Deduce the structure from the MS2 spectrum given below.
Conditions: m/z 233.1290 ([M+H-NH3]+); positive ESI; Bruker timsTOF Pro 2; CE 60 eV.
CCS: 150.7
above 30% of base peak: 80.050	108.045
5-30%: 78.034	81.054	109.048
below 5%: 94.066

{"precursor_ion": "C13H17N2O2+", "formula": "C13H19N3O2", "smiles": "Cn1cccc1C(=O)N(CC(N)=O)C1CCCC1"}
